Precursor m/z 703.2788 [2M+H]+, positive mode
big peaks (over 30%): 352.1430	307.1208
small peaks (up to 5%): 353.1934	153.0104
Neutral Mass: 351.1350
Formula: C17H22ClN3O3
Rdbe: 8
Smiles: Cc1cccc(C(=O)N2CCN(C3(C(N)=O)CCOC3)CC2)c1Cl
Instrument: Bruker timsTOF Pro 2
Collision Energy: 20/40/60 eV combined
Ccs: 263.1
